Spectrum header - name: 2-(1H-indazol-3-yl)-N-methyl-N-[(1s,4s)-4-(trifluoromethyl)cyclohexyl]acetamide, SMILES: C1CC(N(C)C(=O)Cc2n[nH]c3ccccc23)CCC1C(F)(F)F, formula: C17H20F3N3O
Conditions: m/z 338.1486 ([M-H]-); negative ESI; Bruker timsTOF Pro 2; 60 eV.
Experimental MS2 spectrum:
# Medium [5–30 %]
129.0461 [C8H5N2-]; 130.0534 [C8H6N2-]; 157.0405 [C9H5N2O-]
# Tall [> 30 %]
101.0407; 131.0618 [C8H7N2-]
